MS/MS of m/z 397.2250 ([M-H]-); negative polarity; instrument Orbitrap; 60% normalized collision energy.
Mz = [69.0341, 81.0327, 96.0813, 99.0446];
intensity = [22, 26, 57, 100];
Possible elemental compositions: C22H30N4O3 (+1.2 ppm), C18H35FO8 (+1.7 ppm), C12H28F2N10O3 (+2.2 ppm), C14H34N6O5S (+2.9 ppm), C18H38O7S (-3.9 ppm); 30 CHNOPSFCl formulas within 5 ppm. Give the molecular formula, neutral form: C22H30N4O3. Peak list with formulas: 99.0446 C5H7O2-; 96.0813 C6H10N-; 81.0327 C3H3N3-; 69.0341 C4H5O-. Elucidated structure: CC(C)c1ccc(Cn2nccc2NC(=O)N2CCOC3(CCCOC3)C2)cc1.
